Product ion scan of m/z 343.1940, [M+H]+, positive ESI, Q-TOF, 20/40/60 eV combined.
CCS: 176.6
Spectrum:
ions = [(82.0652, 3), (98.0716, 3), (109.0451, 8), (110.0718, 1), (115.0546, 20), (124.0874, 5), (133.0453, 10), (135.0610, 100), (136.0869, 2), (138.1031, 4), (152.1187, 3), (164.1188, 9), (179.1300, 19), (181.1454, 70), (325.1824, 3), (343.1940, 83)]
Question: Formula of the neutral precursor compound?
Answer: C19H23FN4O
Question: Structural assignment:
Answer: CCc1nc(C2CCN(C(=O)C3CCc4cc(F)ccc43)CC2)n[nH]1
